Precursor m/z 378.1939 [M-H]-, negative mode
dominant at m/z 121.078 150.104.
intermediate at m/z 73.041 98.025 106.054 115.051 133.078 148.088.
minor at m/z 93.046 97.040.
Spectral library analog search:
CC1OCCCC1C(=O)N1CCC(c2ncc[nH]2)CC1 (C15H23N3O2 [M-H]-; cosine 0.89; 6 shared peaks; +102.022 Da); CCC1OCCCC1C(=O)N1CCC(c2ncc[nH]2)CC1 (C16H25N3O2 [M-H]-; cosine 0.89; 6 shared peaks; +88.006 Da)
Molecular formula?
C21H25N5O2
What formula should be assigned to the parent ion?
C21H24N5O2-
RDBE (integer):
12
Can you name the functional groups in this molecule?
amide, benzene ring, indole, piperidine, pyrazole
Which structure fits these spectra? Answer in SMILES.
CC(=O)NC(Cc1c[nH]c2ccccc12)C(=O)N1CCC(c2ccn[nH]2)CC1
Instrument:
Bruker timsTOF Pro 2
Energy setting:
60 eV
CCS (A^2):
188.7
